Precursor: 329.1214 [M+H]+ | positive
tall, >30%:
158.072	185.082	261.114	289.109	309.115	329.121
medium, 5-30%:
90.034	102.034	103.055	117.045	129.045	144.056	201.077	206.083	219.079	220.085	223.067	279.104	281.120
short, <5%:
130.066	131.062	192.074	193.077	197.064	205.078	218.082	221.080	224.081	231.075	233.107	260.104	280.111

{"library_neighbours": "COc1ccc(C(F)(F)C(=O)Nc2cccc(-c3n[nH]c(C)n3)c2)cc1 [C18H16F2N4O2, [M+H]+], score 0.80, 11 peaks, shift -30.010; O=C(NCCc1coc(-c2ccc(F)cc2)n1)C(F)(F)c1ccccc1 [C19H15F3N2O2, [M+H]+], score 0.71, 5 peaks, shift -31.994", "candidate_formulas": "C12H20N6OS2 (+0.4 ppm), C19H18ClFN2 (-0.4 ppm), C17H14F2N4O (+1.7 ppm), C12H17FN6O2S (+7.2 ppm); 63 CHNOPSFCl formulas within 10 ppm", "formula": "C17H14F2N4O", "fragments": "309.115 C17H14FN4O+; 261.114 C16H13N4+; 185.082 C10H9N4+", "groups": "amide; benzene ring", "smiles": "Cc1nc(-c2cccc(NC(=O)C(F)(F)c3ccccc3)c2)n[nH]1", "instrument": "Bruker timsTOF Pro 2", "collision_energy": "stepped 20/40/60 eV", "ccs": "186.1"}
